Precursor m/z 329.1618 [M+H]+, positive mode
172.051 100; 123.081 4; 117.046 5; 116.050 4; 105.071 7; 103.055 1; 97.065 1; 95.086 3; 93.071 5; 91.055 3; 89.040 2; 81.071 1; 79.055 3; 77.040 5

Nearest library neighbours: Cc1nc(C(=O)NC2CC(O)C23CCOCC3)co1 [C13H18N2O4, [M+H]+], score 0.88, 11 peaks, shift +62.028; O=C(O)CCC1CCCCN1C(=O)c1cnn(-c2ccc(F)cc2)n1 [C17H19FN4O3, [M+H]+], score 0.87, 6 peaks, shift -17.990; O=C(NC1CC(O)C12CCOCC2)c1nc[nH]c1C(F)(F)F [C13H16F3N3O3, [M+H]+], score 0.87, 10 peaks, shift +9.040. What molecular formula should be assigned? C17H20N4O3. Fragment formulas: 172.051 C9H6N3O+; 116.050 C8H6N+; 105.071 C8H9+; 93.071 C7H9+; 77.040 C6H5+. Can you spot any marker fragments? 77.040 = phenyl. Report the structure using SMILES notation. c1ccccc1-n1ncc(C(=O)NC2CC(O)C23CCOCC3)n1. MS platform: Bruker timsTOF Pro 2. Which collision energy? 40 eV. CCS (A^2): 180.2.
